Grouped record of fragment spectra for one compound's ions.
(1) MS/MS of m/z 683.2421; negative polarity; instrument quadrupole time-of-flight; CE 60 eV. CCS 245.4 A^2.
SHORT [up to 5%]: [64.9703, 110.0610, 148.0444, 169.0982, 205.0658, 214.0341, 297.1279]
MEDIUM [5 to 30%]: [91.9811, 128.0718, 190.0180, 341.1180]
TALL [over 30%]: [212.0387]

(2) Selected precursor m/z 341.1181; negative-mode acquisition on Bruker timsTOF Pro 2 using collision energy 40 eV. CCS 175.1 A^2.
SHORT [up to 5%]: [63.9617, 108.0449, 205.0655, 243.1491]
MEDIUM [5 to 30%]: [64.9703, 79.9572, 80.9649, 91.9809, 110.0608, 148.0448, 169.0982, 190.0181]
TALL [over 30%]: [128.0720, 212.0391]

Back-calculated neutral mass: 342.1247 from 683.2421 as [2M-H]-; 342.1254 from 341.1181 as [M-H]-.
Question: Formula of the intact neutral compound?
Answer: C15H22N2O5S
Question: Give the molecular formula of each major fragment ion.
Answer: from the [2M-H]- precursor, 297.1279 C14H21N2O3S-, 212.0387 C9H10NO3S-, 190.0180 C6H8NO4S-, 128.0718 C6H10NO2-, 91.9811 CH2NO2S-
Question: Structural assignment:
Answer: O=C(O)C1CCCN(S(=O)(=O)NCC(O)Cc2ccccc2)C1
